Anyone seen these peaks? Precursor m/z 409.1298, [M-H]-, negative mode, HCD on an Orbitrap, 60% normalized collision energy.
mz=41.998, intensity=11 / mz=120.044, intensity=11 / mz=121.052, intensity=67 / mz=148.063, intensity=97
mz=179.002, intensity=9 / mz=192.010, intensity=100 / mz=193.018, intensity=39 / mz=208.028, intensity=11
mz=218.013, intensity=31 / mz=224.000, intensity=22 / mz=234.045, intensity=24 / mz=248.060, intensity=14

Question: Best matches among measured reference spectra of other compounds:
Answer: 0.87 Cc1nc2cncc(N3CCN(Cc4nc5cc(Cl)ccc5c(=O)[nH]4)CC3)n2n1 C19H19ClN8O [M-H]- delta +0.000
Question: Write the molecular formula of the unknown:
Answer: C19H19ClN8O
Question: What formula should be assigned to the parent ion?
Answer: C19H18ClN8O-
Question: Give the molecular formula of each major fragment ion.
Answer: 218.013 C10H5ClN3O-, 193.018 C9H6ClN2O-, 192.010 C9H5ClN2O-, 148.063 C6H6N5-, 121.052 C5H5N4-
Question: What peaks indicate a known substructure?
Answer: 41.998 = cyanate
Question: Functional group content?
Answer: tertiary amine, benzene ring, piperazine, pyrimidine, aryl chloride
Question: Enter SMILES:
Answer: Cc1nc2cncc(N3CCN(Cc4nc5ccc(Cl)cc5c(=O)[nH]4)CC3)n2n1
